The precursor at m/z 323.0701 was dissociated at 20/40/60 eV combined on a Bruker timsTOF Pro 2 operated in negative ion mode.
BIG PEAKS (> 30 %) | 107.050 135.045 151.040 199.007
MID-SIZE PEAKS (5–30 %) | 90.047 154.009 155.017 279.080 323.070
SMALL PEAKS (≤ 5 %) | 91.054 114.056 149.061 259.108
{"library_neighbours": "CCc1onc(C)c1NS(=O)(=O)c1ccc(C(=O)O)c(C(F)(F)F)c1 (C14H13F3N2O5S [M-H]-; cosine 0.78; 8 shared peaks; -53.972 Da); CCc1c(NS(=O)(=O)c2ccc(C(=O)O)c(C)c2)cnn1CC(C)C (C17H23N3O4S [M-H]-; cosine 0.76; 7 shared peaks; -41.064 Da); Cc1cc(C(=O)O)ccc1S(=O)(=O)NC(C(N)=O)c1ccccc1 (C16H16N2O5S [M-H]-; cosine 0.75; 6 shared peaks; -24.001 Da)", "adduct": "[M-H]-", "neutral_mass": "324.0780", "formula": "C14H16N2O5S", "smiles": "CCc1noc(C)c1NS(=O)(=O)c1ccc(C(=O)O)c(C)c1"}
